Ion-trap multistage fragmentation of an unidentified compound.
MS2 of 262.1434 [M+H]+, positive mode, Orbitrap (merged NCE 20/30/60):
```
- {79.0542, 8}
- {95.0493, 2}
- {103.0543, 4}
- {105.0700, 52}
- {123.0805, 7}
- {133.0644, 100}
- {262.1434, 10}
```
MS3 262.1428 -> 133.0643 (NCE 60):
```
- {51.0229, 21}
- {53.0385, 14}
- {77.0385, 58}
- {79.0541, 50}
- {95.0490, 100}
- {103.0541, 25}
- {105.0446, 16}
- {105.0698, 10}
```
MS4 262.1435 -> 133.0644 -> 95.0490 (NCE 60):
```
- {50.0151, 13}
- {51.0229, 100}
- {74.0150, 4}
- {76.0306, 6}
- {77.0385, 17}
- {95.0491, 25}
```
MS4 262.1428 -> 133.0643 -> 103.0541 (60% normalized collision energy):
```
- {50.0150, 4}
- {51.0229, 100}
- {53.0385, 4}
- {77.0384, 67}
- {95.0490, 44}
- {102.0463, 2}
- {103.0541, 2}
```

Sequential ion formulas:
C15H20NO3+ -(C6H11NO2)-> C9H9O+ -(C3H2)-> C6H7O+
C15H20NO3+ -(C6H11NO2)-> C9H9O+ -(CH2O)-> C8H7+
Provide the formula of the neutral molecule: C15H19NO3. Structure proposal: Cc1cccc(C)c1C(=O)N1CCCC(C(=O)O)C1.
